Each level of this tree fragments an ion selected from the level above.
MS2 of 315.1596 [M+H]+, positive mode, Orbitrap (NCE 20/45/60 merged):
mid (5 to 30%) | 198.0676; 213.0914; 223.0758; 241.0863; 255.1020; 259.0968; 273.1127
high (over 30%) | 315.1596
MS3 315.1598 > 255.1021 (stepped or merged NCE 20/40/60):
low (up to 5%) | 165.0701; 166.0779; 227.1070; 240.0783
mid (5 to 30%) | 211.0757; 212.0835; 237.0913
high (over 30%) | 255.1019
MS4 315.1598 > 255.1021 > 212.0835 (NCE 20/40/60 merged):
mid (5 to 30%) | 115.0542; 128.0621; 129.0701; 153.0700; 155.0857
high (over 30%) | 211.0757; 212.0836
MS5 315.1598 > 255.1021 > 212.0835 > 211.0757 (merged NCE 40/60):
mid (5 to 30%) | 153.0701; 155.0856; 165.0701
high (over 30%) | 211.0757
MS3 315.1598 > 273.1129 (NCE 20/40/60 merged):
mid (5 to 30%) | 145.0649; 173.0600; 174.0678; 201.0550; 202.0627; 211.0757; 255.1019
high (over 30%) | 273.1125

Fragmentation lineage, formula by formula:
C19H23O4+ -(C3H8O)-> C16H15O3+ -(C2H3O)-> C14H12O2+ -(H)-> C14H11O2+
C19H23O4+ -(C3H6)-> C16H17O4+
{"formula": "C19H22O4", "class": "Furanocoumarins", "name": "Rutamarin alcohol", "smiles": "C=CC(C)(C)c1cc2cc3c(cc2oc1=O)OC(C(C)(C)O)C3", "main_family": "Rutaceae"}
